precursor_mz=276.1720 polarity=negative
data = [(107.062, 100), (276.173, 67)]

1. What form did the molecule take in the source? [M-H]-
2. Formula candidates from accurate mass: C15H23N3O2 (+0.9 ppm), C14H28ClNO2 (-5.7 ppm), C8H20FN9O (+6.5 ppm), C13H22F3N3 (+9.7 ppm); 8 CHNOPSFCl formulas within 10 ppm
3. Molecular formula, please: C15H23N3O2
4. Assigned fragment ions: 107.062 C6H7N2-
5. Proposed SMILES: Cc1ncc(C(=O)NCC2CCOC2C(C)C)c(C)n1
6. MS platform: Bruker timsTOF Pro 2
7. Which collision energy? stepped 20/40/60 eV
8. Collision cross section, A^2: 172.4
